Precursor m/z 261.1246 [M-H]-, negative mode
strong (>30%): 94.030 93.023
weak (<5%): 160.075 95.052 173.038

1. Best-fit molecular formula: C14H18N2O3
2. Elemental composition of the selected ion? C14H17N2O3-
3. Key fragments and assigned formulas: 173.038 C9H5N2O2-; 95.052 C6H7O-; 94.030 C5H4NO-; 93.023 C5H3NO-
4. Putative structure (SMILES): O=C(c1cc[nH]c(=O)c1)N1CCOCC12CCCC2
5. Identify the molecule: 4-{9-oxa-6-azaspiro[4.5]decane-6-carbonyl}-1,2-dihydropyridin-2-one
6. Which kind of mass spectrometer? Bruker timsTOF Pro 2
7. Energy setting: 60 eV
8. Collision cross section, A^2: 167.3
